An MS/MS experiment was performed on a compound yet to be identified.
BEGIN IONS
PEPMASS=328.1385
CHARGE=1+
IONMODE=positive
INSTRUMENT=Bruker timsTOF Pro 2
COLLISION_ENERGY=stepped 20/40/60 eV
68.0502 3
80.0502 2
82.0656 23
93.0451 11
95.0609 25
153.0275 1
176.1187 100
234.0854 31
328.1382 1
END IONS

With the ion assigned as [M+H]+, the free molecule has mass 328.1385 - 1.0073 = 327.1312.
Elemental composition C14H16F3N5O (+1.6 ppm, RDBE 8), picked from 41 formulas within 10 ppm.
Formulas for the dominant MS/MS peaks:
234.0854 C9H11F3N3O+, loss of C5H6N2
176.1187 C10H14N3+, loss of C4H3F3N2O
95.0609 C5H7N2+, loss of C9H10F3N3O
93.0451 C5H5N2+, loss of C9H12F3N3O
82.0656 C5H8N+, loss of C9H9F3N4O
Pieces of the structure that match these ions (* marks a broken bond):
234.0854 *N1CCCCC1c1nnc(CC(F)(F)F)o1
176.1187 *C1CCCCN1Cc1cncnc1
95.0609 *Cc1cncnc1
93.0451 *Cc1cncnc1
We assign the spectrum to 5-({2-[5-(2,2,2-trifluoroethyl)-1,3,4-oxadiazol-2-yl]piperidin-1-yl}methyl)pyrimidine, formula C14H16F3N5O, SMILES FC(F)(F)Cc1nnc(C2CCCCN2Cc2cncnc2)o1.
